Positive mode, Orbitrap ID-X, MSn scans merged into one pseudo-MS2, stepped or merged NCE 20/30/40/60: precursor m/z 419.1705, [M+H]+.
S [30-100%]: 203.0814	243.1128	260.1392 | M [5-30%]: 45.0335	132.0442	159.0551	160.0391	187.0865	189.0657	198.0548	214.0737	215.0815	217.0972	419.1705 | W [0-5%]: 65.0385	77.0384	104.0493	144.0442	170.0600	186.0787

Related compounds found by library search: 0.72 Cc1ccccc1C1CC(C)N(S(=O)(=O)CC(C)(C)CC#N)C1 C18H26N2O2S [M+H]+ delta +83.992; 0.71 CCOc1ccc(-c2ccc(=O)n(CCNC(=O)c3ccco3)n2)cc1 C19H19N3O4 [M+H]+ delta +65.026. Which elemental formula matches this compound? C23H22N4O4. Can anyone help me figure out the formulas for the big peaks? 260.1392 C14H18N3O2+, 243.1128 C14H15N2O2+, 217.0972 C12H13N2O2+, 215.0815 C12H11N2O2+, 203.0814 C11H11N2O2+, 187.0865 C11H11N2O+, 159.0551 C9H7N2O+, 132.0442 C8H6NO+. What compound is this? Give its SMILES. CCOc1ccc(-c2ccc(=O)n(CCNC(=O)Cc3noc4ccccc34)n2)cc1.
